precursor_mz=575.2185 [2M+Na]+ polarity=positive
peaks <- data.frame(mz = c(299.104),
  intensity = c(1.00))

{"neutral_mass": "276.1144", "formula": "C11H20N2O4S", "precursor_ion": "C22H40N4NaO8S2+", "instrument": "Bruker timsTOF Pro 2", "collision_energy": "20 eV", "ccs": "227.7"}
